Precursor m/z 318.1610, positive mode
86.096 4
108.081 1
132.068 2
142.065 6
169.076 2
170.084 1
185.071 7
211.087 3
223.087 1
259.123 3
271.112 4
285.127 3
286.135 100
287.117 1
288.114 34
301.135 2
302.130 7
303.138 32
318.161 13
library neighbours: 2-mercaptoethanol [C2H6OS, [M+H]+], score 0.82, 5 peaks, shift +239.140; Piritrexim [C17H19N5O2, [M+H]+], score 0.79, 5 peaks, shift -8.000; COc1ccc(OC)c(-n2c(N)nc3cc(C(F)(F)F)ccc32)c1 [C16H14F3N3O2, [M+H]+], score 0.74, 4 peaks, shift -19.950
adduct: [M+H]+
neutral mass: 317.1528
candidate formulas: C17H20FN3O2 (-0.7 ppm), C20H19N3O (+2.9 ppm), C10H20FN9S (-2.9 ppm), C14H21F2N3O3 (-4.3 ppm), C12H23N5O3S (+4.9 ppm); 16 CHNOPSFCl formulas within 5 ppm
formula: C20H19N3O
precursor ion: C20H20N3O+
fragments: 303.138 C19H17N3O+, 302.130 C19H16N3O+, 288.114 C18H14N3O+, 286.135 C19H16N3+, 285.127 C19H15N3+
neutral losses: CH3 (a methyl radical) to 303.138, CH4O (methanol) to 286.135
class: Pyrroles / Substituted pyrroles
smiles: COc1cc(=C2C=c3ccccc3=N2)[nH]c1=Cc1[nH]c(C)cc1C
name: Obatoclax
instrument: Orbitrap ID-X
collision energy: NCE 45%
